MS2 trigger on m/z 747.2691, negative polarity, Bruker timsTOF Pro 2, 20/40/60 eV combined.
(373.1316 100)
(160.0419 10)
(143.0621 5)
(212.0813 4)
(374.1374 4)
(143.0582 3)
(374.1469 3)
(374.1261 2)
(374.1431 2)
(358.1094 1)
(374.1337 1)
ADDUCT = [2M-H]-
FORMULA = C21H18N4O3
PRECURSOR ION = C42H35N8O6-
SMILES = CC(NC(=O)c1ccc2c(c1)C(=O)N(C)C2=O)c1ccc(-n2ccnc2)cc1
